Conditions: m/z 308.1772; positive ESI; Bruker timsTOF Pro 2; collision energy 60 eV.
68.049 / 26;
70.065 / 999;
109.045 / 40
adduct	[M+H]+
candidate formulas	C16H22FN3O2 (+1.0 ppm), C14H27FNO3P (-4.3 ppm), C11H22F5N3O (+5.3 ppm); 16 CHNOPSFCl formulas within 10 ppm
formula	C16H22FN3O2
precursor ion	C16H23FN3O2+
fragments	109.045 C7H6F+; 70.065 C4H8N+
smiles	CNC(=O)C1CCCN1C(=O)NCCCc1cccc(F)c1
